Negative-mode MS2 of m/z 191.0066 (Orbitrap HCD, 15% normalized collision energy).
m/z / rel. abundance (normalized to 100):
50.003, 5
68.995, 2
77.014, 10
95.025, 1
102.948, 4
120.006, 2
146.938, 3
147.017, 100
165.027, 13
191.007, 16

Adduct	[M-H]-
Candidate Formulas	C11H6ClF (-1.7 ppm), C9H2F2N2O (+1.9 ppm), C6H3F3N2O2 (-4.1 ppm)
Formula	C6H3F3N2O2
Neutral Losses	CO2 (carbon dioxide) to 147.017
Smiles	O=C(O)c1nccc(C(F)(F)F)n1
